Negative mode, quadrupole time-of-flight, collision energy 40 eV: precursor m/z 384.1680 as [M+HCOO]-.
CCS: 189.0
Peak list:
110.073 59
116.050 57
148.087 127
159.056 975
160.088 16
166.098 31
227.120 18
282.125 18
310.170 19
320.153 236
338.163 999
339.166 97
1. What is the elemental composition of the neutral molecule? C18H21N5O2
2. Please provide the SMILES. Cn1cnnc1C1CC(O)C(CNC(=O)c2cc3ccccn3c2)C1
